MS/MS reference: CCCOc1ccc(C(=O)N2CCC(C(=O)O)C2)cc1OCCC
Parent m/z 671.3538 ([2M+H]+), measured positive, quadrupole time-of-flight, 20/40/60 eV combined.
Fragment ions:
strong (>30%): 221.118 [C13H17O3+] 336.181 [C18H26NO5+]
medium (5-30%): 142.051 [C6H8NO3+] 179.071 [C10H11O3+]
Collision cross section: 260.5
